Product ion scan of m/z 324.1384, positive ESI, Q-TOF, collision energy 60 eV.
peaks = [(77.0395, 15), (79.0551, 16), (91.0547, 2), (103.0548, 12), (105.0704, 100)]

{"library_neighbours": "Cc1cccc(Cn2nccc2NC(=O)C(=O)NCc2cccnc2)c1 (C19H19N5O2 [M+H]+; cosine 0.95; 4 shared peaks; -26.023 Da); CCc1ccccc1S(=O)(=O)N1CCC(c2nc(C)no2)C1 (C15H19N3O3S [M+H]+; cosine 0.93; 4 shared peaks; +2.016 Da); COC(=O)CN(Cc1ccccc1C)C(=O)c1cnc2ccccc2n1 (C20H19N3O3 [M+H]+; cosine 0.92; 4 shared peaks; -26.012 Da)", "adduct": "[M+H]+", "formula": "C15H21N3O3S", "precursor_ion": "C15H22N3O3S+", "fragments": "105.0704 C8H9+, 103.0548 C8H7+, 79.0551 C6H7+, 77.0395 C6H5+", "smiles": "Cc1ccc(CC(C)N(C)S(=O)(=O)c2c(N)noc2C)cc1"}
